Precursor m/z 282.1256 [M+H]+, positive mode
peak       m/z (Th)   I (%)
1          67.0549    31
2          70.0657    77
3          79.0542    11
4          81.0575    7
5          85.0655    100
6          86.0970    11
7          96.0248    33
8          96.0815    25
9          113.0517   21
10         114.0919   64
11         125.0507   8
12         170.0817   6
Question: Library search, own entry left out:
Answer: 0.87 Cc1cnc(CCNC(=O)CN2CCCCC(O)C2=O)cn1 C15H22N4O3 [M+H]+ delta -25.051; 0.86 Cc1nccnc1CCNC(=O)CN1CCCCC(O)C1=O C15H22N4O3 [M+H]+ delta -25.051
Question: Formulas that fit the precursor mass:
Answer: C13H16FN3O3 (+2.7 ppm), C8H17ClFN7O (+5.7 ppm), C13H19ClF3N (+8.9 ppm), C10H20FN3O3S (-9.3 ppm), C11H16ClN7 (+9.8 ppm); 22 CHNOPSFCl formulas within 10 ppm
Question: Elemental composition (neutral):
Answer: C13H16FN3O3
Question: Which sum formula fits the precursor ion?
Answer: C13H17FN3O3+
Question: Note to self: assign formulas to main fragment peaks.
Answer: 114.0919 C6H12NO+; 85.0655 C5H9O+; 70.0657 C4H8N+
Question: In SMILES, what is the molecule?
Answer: O=C(CN1CCCCC(O)C1=O)Nc1ccc(F)cn1
Question: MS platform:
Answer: Bruker timsTOF Pro 2
Question: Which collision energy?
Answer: 60 eV
